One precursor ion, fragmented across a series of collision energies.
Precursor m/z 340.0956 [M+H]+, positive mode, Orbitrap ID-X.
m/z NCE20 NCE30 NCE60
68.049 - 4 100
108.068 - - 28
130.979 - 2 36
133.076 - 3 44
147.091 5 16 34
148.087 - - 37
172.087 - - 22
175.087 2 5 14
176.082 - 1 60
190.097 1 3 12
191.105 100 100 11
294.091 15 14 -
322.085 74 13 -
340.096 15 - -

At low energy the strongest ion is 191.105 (C10H13N3O+), but at high energy 68.049 (C4H6N+) outgrows it.
Question: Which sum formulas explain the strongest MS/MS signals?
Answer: 322.085 C14H16N3O4S+, 294.091 C13H16N3O3S+, 191.105 C10H13N3O+, 190.097 C10H12N3O+, 176.082 C9H10N3O+, 175.087 C10H11N2O+, 172.087 C10H10N3+, 148.087 C8H10N3+
Question: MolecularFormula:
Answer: C14H17N3O5S
Question: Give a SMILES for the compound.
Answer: Cn1cc(C(=O)O)c(C2CCCN(S(=O)(=O)c3ccoc3)C2)n1
